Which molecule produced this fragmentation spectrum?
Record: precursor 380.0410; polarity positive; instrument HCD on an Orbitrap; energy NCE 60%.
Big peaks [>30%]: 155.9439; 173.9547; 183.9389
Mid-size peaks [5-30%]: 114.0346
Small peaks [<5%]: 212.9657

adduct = [M+H]+
formula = C16H15BrFN3O2
smiles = O=C(c1cncc(Br)c1)N1CCC(COc2ccc(F)cn2)C1
